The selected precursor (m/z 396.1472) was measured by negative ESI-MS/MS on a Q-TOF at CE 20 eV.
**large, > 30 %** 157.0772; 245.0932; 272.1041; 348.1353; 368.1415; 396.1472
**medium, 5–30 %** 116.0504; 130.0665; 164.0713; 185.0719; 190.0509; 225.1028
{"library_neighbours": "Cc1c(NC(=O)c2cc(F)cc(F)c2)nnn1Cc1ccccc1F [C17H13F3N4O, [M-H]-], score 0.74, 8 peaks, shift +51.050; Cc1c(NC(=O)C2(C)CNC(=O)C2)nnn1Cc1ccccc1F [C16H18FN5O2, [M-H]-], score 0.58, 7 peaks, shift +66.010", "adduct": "[M-H]-", "formula": "C20H20FN5O3", "rdbe": "13", "smiles": "Cc1c(NC(=O)C2CC(=O)N(Cc3ccco3)C2)nnn1Cc1ccccc1F"}
